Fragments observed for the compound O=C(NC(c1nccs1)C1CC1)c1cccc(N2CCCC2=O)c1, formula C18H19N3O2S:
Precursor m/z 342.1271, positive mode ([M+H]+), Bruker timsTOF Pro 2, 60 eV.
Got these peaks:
**MAJOR** 123.014 [C6H5NS+] 136.022 [C7H6NS+] 138.038 [C7H8NS+] 160.076 [C10H10NO+]
**MODERATE** 98.006 [C4H4NS+] 104.050 [C7H6N+] 132.045 [C8H6NO+] 105.057 [C7H7N+] 117.058 [C8H7N+] 115.055 [C9H7+] 132.081 [C9H10N+] 188.071 [C11H10NO2+] 78.034 [C5H4N+] 94.066 [C6H8N+]
**MINOR** 111.026
CCS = 182.2
